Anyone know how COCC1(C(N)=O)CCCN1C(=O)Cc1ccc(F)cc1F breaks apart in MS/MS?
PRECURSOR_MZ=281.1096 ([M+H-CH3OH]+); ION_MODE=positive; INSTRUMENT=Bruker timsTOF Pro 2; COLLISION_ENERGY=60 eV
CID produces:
STRONG (> 30 %) at m/z 127.0357 [C7H5F2+].
MEDIUM (5–30 %) at m/z 82.0654 [C5H8N+] 101.0189 107.0285 [C7H4F+].
WEAK (≤ 5 %) at m/z 77.0372 [C6H5+] 84.0803 [C5H10N+] 110.0597 [C6H8NO+] 188.0871.
Collision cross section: 157.0
